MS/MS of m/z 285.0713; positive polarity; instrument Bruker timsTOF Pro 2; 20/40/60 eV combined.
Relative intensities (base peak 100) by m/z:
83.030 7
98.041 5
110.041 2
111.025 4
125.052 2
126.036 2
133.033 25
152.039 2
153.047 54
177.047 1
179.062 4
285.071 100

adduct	[M+H]+
formula	C12H13FN2O3S
name	rac-(3R,4S)-3-[(6-fluoro-1,3-benzoxazol-2-yl)amino]-4-methyl-1lambda6-thiolane-1,1-dione
smiles	CC1CS(=O)(=O)CC1Nc1nc2ccc(F)cc2o1
